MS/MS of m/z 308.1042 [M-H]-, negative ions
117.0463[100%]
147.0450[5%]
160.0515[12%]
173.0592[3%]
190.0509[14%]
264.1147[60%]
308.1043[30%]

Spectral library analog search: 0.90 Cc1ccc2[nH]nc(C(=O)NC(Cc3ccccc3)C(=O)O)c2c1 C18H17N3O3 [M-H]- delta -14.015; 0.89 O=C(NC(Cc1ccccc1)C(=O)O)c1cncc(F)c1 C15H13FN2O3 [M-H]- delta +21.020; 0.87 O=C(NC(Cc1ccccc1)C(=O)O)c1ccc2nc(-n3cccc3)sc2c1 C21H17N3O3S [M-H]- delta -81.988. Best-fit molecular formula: C17H15N3O3. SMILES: O=C(NC(Cc1ccccc1)C(=O)O)c1n[nH]c2ccccc12. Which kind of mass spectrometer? Bruker timsTOF Pro 2. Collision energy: 20/40/60 eV combined. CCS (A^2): 171.9.
